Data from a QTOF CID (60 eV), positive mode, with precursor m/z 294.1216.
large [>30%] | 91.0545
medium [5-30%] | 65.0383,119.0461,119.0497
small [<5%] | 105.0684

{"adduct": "[M+Na]+", "formula": "C15H17N3O2", "precursor_ion": "C15H17N3NaO2+", "fragments": "119.0497 C8H7O+; 119.0461 C6H8NaO+; 91.0545 C7H7+; 65.0383 C5H5+", "rdbe": "9", "smiles": "Cc1ccc(C(=O)N2CCCCC2c2ncon2)cc1", "name": "1-(4-methylbenzoyl)-2-(1,2,4-oxadiazol-3-yl)piperidine"}
